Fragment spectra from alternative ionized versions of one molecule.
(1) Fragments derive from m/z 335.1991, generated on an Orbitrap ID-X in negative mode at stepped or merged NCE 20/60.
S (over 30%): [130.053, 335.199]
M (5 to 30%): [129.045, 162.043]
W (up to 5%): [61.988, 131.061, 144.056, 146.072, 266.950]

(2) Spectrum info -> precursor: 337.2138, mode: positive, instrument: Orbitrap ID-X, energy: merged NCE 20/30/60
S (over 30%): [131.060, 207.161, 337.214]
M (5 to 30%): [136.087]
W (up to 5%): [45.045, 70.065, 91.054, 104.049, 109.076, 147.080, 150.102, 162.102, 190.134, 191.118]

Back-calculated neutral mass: 336.2064 from 335.1991 as [M-H]-; 336.2065 from 337.2138 as [M+H]+.
Which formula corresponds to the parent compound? C19H24N6
Q: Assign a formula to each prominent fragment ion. from the [M+H]+ precursor, 207.161 C11H19N4+; 190.134 C11H16N3+; 136.087 C7H10N3+; 131.060 C8H7N2+; 109.076 C6H9N2+
Output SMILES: CCc1cc(N2CCC(NCc3ccc4nc[nH]c4c3)CC2)ncn1
